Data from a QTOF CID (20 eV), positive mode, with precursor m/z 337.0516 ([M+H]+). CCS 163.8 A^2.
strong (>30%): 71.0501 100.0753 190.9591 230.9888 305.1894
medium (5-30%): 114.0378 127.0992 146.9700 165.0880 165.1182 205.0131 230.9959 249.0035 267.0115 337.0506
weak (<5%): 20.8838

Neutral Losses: C4H8O2 (C4H8O2) to 249.0035
Formula: C11H16N2O6S2
Groups: carboxylic acid, sulfonamide
Smiles: CC(COC1CCOC1)NS(=O)(=O)c1csnc1C(=O)O
